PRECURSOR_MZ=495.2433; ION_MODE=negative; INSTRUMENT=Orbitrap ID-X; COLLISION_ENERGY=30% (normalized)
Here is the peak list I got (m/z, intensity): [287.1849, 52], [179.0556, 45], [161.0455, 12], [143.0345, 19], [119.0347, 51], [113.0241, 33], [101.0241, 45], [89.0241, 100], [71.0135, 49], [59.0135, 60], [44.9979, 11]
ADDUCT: [M+HCOO]-
FORMULA: C21H38O10
NP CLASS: Terpenoids > Sesquiterpenoids
SMILES: CC(C)(O)C1CCC2(CO)C(O)CCC(C)(O)C2C1OC1OC(CO)C(O)C(O)C1O
NAME: Dictamnoside D
MAIN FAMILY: Rutaceae
